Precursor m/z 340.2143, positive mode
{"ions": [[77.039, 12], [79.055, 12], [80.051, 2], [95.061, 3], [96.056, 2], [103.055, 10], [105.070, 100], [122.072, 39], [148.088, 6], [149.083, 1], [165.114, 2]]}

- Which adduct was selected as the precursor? [M+H]+
- Based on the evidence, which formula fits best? C19H25N5O
- Hydrogen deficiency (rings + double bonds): 10
- Structural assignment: Cc1cccc(CNCCC(=O)N2CCN(c3ncccn3)CC2)c1
- Which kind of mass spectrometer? Bruker timsTOF Pro 2
- Collision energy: 60 eV
- CCS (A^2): 192.7
